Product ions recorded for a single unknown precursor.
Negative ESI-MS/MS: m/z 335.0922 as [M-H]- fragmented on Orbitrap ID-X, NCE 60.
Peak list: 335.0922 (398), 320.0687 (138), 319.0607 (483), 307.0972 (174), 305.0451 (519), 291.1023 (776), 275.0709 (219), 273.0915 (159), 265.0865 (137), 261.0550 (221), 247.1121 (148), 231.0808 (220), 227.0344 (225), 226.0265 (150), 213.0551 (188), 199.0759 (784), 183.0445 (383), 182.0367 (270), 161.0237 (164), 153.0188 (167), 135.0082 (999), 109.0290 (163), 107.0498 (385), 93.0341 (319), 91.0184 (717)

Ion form [M-H]-; neutral M computed as 335.0922 + 1.0073 = 336.0995.
Searched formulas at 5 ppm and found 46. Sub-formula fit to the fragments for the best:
C10H14F2N6O5 +0.3 ppm, 100%
C20H16O5 -0.9 ppm, 100%
C11H18FN4O5P -1.2 ppm, 100%
Candidate C20H16O5 preferred (-0.9 ppm, RDBE 13); candidates such as C10H14F2N6O5 achieve the same coverage only with more heteroatom kinds.
The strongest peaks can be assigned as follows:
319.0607 C19H11O5-, loss of CH4
307.0972 C19H15O4-, loss of carbon monoxide (CO)
305.0451 C18H9O5-, loss of C2H6
291.1023 C19H15O3-, loss of CO2
275.0709 C18H11O3-, loss of C2H4O2
261.0550 C17H9O3-, loss of C3H6O2 (methyl acetate or propionic acid)
107.0498 C7H7O-, loss of C13H8O4
93.0341 C6H5O-, loss of C14H10O4
91.0184 C6H3O-, loss of C14H12O4
Fragment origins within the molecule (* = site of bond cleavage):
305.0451 *C1(*)C=Cc2c(ccc(-c3coc4cc(O)ccc4c3=O)c2O)O1
Biosynthetic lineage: Shikimates and Phenylpropanoids / Isoflavonoids / Isoflavones
Which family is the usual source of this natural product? Fabaceae
Compound: Glabrone. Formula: C20H16O5. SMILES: CC1(C)C=Cc2c(ccc(-c3coc4cc(O)ccc4c3=O)c2O)O1.
